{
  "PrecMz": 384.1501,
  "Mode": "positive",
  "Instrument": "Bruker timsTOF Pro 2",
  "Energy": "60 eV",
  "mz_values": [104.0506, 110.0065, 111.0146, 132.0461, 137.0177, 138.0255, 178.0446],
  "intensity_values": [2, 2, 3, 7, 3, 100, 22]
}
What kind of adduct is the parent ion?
[M+H]+
Exact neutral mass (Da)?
383.1416
Formula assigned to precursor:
C19H22N5O2S+
Dominant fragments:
178.0446 C8H8N3S+; 132.0461 C8H6NO+
Fragment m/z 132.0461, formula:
C8H6NO+
Assign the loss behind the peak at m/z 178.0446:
C11H14N2O2
What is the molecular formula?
C19H21N5O2S
Compute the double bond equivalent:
12
Can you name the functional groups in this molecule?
amide, aniline nitrogen, benzene ring, morpholine, pyrazole, thiazole
Can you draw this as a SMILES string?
Cn1cc(-c2csc(CNc3ccc(C(=O)N4CCOCC4)cc3)n2)cn1
